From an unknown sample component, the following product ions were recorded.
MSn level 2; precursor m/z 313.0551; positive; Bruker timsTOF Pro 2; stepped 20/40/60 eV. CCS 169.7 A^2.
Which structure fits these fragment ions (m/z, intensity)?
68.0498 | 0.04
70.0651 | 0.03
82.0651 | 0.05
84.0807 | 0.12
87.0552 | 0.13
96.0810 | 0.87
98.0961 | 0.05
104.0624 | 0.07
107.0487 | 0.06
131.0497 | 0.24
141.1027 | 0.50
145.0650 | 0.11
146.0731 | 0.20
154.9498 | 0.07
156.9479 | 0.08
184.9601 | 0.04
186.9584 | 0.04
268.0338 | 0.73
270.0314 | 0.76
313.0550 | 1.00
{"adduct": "[M+H]+", "precursor_ion": "C13H18BrN2O2+", "diagnostic_ions": "84.0807 = tetrahydropyridinium (piperidine type)", "formula": "C13H17BrN2O2", "smiles": "NC(=O)CN1CCC(Oc2cccc(Br)c2)CC1"}
